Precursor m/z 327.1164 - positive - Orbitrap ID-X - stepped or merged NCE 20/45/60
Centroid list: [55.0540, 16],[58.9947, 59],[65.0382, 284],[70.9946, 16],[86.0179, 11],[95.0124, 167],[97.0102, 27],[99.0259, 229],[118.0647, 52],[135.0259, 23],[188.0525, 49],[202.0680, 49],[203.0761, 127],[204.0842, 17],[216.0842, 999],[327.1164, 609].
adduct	[M+H]+
formula	C18H18N2O2S
smiles	Cc1cccc(-c2nc(C)c(CCNC(=O)c3ccco3)s2)c1
